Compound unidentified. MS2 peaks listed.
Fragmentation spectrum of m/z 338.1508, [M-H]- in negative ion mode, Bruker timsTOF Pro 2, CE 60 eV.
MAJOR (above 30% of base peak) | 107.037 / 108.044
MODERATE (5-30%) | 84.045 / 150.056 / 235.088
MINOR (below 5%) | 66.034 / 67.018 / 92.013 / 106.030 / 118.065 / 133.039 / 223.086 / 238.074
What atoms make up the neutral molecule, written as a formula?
C19H21N3O3
Structural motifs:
amide, lactam, benzene ring, pyridine
Proposed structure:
Cc1ccc(C(=O)NC(CN2CCCC2=O)c2ccccc2)c(=O)[nH]1
